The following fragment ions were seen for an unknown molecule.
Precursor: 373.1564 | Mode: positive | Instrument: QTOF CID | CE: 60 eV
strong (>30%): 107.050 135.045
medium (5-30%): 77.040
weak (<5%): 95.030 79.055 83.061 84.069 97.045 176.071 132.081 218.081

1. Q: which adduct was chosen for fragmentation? [M+H]+
2. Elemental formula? C20H21FN2O4
3. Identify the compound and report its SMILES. O=C(O)c1ccc(CN2CCN(C(=O)COc3ccc(F)cc3)CC2)cc1
